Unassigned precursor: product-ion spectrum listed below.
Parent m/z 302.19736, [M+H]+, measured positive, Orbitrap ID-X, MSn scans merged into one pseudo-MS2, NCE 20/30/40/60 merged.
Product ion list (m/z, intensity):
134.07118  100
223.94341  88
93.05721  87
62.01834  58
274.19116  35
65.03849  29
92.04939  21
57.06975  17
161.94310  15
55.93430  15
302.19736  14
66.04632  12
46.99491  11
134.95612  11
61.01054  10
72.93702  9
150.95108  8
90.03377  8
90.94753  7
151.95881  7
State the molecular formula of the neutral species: C16H23N5O
What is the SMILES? CC(CC(=O)Nc1ccccc1-c1nn[nH]n1)CC(C)(C)C
